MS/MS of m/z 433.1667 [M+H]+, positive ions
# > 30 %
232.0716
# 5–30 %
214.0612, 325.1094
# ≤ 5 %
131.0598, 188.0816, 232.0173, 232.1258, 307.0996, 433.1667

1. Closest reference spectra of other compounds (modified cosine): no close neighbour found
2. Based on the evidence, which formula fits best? C24H21FN4O3
3. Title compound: N-(4-FLUOROPHENYL)-9-(4-METHOXYPHENYL)-8-OXO-4H,5H,6H,7H,8H,9H-PYRAZOLO[3,2-B]QUINAZOLINE-3-CARBOXAMIDE
4. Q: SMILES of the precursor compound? COc1ccc(C2C3=C(CCCC3=O)Nc3c(C(=O)Nc4ccc(F)cc4)cnn32)cc1
5. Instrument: Orbitrap ID-X
6. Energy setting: NCE 20/30/60 merged
